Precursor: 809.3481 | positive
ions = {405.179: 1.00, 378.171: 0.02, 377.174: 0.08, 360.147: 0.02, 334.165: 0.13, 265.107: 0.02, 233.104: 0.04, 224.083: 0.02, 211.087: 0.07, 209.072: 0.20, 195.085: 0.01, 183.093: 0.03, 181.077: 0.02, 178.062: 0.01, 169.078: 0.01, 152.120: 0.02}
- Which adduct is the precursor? [2M+H]+
- Formula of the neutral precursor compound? C20H20N8O2
- Which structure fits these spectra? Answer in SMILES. Cc1c(C(=O)N2CCCC(c3nc(=O)[nH][nH]3)C2)nnn1-c1cccc2cccnc12
- Which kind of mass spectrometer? Bruker timsTOF Pro 2
- CE: 20/40/60 eV combined
- CCS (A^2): 273.6
